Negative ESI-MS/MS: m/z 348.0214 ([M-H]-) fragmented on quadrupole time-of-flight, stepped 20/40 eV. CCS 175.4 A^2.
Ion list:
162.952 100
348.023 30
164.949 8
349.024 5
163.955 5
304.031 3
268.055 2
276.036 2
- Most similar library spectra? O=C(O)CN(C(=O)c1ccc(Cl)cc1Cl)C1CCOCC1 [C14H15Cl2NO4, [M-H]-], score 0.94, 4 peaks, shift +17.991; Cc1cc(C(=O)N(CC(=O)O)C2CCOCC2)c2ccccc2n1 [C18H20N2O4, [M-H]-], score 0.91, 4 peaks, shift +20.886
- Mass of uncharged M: 349.0284
- Proposed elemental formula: C14H14Cl2FNO4
- Peak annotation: 304.031 C13H13Cl2FNO2-; 162.952 C6H2Cl2F-
- What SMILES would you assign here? O=C(O)CN(C(=O)c1cc(F)c(Cl)cc1Cl)C1CCOCC1
- Which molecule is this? 2-[1-(2,4-dichloro-5-fluorophenyl)-N-(oxan-4-yl)formamido]acetic acid
